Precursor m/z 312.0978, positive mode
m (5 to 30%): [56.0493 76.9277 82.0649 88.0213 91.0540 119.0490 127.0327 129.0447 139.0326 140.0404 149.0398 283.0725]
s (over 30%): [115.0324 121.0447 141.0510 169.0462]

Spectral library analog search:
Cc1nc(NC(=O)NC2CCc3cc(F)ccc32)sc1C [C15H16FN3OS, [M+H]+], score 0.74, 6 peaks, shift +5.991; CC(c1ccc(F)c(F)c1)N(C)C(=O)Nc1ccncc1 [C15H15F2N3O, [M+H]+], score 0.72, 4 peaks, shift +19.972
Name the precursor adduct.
[M+H]+
Q: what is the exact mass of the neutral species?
311.0904
Which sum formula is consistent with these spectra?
C14H15F2N3OS
Write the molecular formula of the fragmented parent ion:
C14H16F2N3OS+
Output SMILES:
NCCc1c[nH]c(=S)n1C1COc2c(F)cc(F)cc2C1
Identity:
Etamicastat
Instrument:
Orbitrap ID-X
Collision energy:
NCE 60%
